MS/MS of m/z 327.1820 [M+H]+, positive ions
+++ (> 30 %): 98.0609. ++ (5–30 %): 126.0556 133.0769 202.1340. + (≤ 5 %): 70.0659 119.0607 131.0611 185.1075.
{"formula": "C18H22N4O2", "smiles": "O=C1CCCN1CC(=O)N1CCCC(c2c[nH]c3ncccc23)C1", "instrument": "Bruker timsTOF Pro 2", "collision_energy": "40 eV", "ccs": "170.2"}
